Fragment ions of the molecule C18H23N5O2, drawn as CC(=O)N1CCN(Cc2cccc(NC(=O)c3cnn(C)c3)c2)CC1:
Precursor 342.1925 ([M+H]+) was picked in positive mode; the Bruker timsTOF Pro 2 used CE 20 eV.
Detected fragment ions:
[106.0660, 9.2] (C7H8N+)
[109.0404, 40.7] (C5H5N2O+)
[132.0453, 22.7] (C8H6NO+)
[214.0985, 97.9] (C12H12N3O+)
[232.1448, 2.3] (C13H18N3O+)
[299.1505, 3.9] (C16H19N4O2+)
[300.1826, 22.9] (C16H22N5O+)
[324.1825, 2.8] (C18H22N5O+)
[342.1930, 100.0] (C18H24N5O2+)
